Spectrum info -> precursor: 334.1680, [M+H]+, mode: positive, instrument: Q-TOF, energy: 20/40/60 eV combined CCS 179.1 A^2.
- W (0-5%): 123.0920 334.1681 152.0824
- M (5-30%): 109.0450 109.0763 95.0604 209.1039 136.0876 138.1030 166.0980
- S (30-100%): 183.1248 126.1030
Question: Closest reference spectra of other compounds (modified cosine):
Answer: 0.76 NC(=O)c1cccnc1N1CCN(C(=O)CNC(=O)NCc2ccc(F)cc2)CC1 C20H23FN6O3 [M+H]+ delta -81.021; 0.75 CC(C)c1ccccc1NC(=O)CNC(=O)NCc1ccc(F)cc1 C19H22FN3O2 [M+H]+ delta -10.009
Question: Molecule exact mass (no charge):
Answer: 333.1601
Question: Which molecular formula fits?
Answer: C16H20FN5O2
Question: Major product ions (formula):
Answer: 126.1030 C6H12N3+; 109.0763 C6H9N2+; 109.0450 C7H6F+
Question: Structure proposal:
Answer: c1(F)ccc(CNC(=O)NCC(=O)Nc2c(C)nn(C)c2C)cc1
Question: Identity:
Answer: 2-({[(4-fluorophenyl)methyl]carbamoyl}amino)-N-(1,3,5-trimethyl-1H-pyrazol-4-yl)acetamide
